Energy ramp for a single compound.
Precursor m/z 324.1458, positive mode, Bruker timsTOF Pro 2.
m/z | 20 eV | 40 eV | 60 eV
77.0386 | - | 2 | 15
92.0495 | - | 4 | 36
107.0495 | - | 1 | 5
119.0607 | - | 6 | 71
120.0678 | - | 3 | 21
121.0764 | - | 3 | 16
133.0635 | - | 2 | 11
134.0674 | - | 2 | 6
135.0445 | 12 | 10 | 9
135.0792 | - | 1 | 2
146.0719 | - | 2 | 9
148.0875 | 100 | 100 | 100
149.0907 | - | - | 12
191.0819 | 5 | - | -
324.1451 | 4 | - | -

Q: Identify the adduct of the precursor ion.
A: [M+H]+
Q: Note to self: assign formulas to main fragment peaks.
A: 148.0875 C8H10N3+; 121.0764 C7H9N2+; 119.0607 C7H7N2+; 92.0495 C6H6N+; 77.0386 C6H5+
Q: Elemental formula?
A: C17H17N5O2
Q: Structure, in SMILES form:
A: COc1ccc(-c2nc(CN3CCc4cncnc4C3)no2)cc1
